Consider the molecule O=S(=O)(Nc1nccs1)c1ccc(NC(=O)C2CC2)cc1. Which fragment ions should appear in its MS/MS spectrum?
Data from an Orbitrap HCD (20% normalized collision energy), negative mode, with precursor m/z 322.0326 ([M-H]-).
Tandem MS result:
       m/z    int (%)        Ion
  322.0314        100 C13H12N3O3S2-
  224.0377         40 C10H10NO3S-
  160.0759          5  C10H10NO-
  231.0585          4
   97.9939          4   C3H2N2S-
